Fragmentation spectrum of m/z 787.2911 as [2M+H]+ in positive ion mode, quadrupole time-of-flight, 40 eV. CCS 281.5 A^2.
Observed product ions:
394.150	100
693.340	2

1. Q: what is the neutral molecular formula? C18H18F3N5O2
